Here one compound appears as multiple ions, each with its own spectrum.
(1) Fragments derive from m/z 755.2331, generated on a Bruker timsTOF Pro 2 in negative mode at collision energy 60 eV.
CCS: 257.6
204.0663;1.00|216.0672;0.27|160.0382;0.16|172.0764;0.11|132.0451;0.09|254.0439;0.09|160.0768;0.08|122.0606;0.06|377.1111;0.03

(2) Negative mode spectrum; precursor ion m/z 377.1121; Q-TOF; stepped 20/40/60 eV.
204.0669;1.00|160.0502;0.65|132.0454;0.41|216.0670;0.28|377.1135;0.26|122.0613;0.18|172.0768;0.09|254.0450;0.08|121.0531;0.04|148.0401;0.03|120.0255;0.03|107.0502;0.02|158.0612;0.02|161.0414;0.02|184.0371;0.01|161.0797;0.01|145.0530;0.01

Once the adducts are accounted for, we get 378.1202 from 755.2331 as [2M-H]-; 378.1194 from 377.1121 as [M-H]-.
{"formula": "C19H17F3N2O3", "fragments": "from the [2M-H]- precursor, 254.0439 C12H7F3NO2-; 204.0663 C11H10NO3-; 172.0764 C11H10NO-; 160.0382 C7H5F3N-; 132.0451 C8H6NO-", "smiles": "Cc1ccc(NC(=O)C2CC(=O)N(c3cccc(C(F)(F)F)c3)C2)c(O)c1"}
